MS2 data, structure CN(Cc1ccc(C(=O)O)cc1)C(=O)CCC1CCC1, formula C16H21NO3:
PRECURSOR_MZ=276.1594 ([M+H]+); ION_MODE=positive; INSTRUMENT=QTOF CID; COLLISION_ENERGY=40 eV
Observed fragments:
m/z	Intensität
77.039	7
79.054	3
107.049	100
135.044	95
